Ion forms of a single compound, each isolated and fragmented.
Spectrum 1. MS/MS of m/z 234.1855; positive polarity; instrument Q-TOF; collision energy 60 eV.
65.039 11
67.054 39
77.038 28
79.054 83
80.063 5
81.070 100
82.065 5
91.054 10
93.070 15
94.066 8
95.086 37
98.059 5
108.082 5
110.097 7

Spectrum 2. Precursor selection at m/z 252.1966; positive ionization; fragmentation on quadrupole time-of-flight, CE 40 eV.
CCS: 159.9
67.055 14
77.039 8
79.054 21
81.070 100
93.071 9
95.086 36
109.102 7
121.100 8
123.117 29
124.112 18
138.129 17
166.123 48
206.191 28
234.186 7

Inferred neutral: 251.1888 from 234.1855 as [M+H-H2O]+, 251.1893 from 252.1966 as [M+H]+
Formula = C15H25NO2
Fragments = from the [M+H-H2O]+ precursor, 95.086 C7H11+, 81.070 C6H9+, 79.054 C6H7+, 77.038 C6H5+, 67.054 C5H7+
Name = 1-{8-azaspiro[4.5]decan-8-yl}-2-cyclopropyl-2-hydroxypropan-1-one
Smiles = CC(O)(C(=O)N1CCC2(CCCC2)CC1)C1CC1
